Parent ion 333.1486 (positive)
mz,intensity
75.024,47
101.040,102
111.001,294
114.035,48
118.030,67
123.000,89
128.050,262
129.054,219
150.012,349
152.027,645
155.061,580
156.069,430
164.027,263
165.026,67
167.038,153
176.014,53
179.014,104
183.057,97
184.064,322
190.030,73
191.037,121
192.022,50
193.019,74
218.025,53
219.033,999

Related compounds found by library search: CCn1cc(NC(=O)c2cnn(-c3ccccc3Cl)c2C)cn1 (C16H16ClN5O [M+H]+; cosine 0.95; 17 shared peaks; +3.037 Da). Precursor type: [M+H]+. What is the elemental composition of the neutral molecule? C17H21ClN4O. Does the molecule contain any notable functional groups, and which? amide; secondary amine; benzene ring; piperidine; pyrazole; aryl chloride. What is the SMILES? Cc1c(C(=O)N(C)C2CCNCC2)cnn1-c1ccccc1Cl. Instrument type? Bruker timsTOF Pro 2. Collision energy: 60 eV. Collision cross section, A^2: 183.9.
